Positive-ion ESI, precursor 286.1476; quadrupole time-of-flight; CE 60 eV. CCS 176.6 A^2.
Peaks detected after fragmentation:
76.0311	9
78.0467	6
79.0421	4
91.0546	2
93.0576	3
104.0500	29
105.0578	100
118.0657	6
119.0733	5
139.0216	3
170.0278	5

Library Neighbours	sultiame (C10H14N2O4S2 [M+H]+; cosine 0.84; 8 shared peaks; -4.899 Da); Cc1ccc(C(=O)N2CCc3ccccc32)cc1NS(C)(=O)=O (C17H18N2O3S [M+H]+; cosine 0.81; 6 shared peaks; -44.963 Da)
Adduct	[M+H]+
Neutral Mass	285.1399
Formula	C14H23NO3S
Precursor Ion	C14H24NO3S+
Fragments	170.0278 C7H8NO2S+; 119.0733 C8H9N+; 118.0657 C8H8N+; 105.0578 C7H7N+; 104.0500 C7H6N+; 78.0467 C6H6+; 76.0311 C6H4+
Smiles	CCS(=O)(=O)c1ccc(NCC(O)C(C)(C)C)cc1
